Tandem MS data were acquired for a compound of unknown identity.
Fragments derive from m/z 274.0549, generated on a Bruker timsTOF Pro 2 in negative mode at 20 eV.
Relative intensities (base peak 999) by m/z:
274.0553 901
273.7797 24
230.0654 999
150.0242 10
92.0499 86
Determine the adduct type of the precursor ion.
[M-H]-
Elemental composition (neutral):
C14H13NO3S
Structure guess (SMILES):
c1sccc1C(C)C(=O)Nc1cccc(C(=O)O)c1
What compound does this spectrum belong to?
3-[2-(thiophen-3-yl)propanamido]benzoic acid
